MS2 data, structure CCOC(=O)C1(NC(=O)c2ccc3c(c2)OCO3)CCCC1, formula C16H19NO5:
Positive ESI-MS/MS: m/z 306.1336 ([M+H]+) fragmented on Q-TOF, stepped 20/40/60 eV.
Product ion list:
65.039 3%
121.029 24%
149.024 100%
232.097 10%
260.092 4%
Collision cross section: 168.9
